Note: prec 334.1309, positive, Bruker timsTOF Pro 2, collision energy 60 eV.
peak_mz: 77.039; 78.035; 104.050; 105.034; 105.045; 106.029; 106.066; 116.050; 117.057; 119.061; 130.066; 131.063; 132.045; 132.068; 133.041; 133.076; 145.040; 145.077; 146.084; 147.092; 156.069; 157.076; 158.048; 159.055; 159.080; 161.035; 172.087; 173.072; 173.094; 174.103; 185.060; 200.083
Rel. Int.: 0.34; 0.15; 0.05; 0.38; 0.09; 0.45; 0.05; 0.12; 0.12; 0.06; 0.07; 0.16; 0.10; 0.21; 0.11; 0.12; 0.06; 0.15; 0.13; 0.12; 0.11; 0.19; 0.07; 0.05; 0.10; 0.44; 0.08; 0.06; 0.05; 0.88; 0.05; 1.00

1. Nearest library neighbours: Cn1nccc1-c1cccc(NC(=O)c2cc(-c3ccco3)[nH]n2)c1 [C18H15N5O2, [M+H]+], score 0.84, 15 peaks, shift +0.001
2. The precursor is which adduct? [M+H]+
3. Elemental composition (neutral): C18H15N5O2
4. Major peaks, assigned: 200.083 C11H10N3O+; 174.103 C10H12N3+; 161.035 C8H5N2O2+; 105.034 C7H5O+; 77.039 C6H5+
5. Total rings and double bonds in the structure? 14
6. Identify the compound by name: 5-(furan-2-yl)-N-[3-(1-methyl-1H-imidazol-2-yl)phenyl]-1H-pyrazole-3-carboxamide
7. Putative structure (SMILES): Cn1ccnc1-c1cccc(NC(=O)c2cc(-c3ccco3)[nH]n2)c1
